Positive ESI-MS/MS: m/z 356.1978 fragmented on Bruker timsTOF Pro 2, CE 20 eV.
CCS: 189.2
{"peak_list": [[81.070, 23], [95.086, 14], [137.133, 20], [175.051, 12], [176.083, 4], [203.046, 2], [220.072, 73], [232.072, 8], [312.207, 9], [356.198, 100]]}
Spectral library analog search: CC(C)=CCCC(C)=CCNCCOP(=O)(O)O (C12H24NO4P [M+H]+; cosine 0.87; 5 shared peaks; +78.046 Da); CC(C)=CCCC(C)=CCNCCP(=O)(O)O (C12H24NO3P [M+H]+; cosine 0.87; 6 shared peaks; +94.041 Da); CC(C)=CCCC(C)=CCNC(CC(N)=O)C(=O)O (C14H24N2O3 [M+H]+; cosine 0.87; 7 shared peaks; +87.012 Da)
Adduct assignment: [M+H]+
Composition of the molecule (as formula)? C20H25N3O3
Precursor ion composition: C20H26N3O3+
Main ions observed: 312.207 C19H26N3O+, 232.072 C11H10N3O3+, 220.072 C10H10N3O3+, 176.083 C9H10N3O+, 175.051 C9H7N2O2+, 137.133 C10H17+, 95.086 C7H11+, 81.070 C6H9+
Output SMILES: CC1CCN(C(=O)COc2nnc(-c3ccccc3)o2)C2CCCCC12
